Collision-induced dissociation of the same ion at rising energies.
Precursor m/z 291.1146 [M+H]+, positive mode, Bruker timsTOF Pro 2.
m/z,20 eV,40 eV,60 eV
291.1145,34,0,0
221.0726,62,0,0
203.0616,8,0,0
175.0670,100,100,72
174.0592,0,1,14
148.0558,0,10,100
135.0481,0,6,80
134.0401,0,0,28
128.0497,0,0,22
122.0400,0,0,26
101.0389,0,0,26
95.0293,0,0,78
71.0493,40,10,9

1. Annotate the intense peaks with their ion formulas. 221.0726 C11H10FN2O2+; 175.0670 C10H8FN2+; 174.0592 C10H7FN2+; 128.0497 C9H6N+; 95.0293 C6H4F+; 71.0493 C4H7O+
2. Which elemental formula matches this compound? C15H15FN2O3
3. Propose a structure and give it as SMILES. O=C(Cc1ccn(-c2ccc(F)cc2)n1)OC1CCOC1
4. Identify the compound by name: oxolan-3-yl 2-[1-(4-fluorophenyl)-1H-pyrazol-3-yl]acetate
